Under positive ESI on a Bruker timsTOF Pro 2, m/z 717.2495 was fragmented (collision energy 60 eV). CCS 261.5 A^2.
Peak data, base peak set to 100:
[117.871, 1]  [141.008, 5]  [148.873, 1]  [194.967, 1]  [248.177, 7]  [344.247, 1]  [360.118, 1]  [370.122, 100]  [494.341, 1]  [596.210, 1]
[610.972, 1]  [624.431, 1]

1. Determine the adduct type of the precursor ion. [2M+Na]+
2. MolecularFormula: C17H21N3O3S
